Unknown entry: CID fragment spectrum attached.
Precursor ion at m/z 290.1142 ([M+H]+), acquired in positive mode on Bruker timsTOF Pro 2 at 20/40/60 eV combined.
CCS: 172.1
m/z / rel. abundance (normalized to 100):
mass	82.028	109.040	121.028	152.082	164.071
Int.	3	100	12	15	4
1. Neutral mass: 289.1063
2. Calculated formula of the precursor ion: C14H16N3O4+
3. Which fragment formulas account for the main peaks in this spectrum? 164.071 C9H10NO2+; 152.082 C7H10N3O+; 121.028 C7H5O2+; 109.040 C5H5N2O+
4. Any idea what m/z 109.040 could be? C5H5N2O+
5. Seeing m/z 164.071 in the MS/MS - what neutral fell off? C5H6N2O2
6. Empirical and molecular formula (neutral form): C14H15N3O4
7. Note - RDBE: 9
8. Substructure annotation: carboxylic acid, amide, benzene ring, pyrazole
9. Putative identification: 4-{2-[(1-methyl-1H-pyrazol-4-yl)formamido]ethoxy}benzoic acid
10. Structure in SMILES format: C(=O)(O)c1ccc(OCCNC(=O)c2cnn(C)c2)cc1
